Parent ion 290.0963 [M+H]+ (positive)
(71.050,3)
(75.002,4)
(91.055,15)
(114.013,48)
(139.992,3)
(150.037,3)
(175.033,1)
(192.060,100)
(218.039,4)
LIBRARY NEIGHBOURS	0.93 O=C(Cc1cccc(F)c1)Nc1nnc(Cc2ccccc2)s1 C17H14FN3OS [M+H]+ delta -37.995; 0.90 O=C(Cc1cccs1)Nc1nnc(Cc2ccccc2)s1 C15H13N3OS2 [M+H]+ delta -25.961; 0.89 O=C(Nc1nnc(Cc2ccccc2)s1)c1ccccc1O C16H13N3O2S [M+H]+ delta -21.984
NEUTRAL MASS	289.0885
FORMULA	C14H15N3O2S
FRAGMENTS	192.060 C9H10N3S+; 114.013 C3H4N3S+; 91.055 C7H7+
DIAGNOSTIC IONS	91.055 = benzyl/tropylium
NAME	N-(5-benzyl-1,3,4-thiadiazol-2-yl)oxolane-2-carboxamide
SMILES	O=C(Nc1nnc(Cc2ccccc2)s1)C1CCCO1
INSTRUMENT	Bruker timsTOF Pro 2
COLLISION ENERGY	40 eV
CCS	166.2
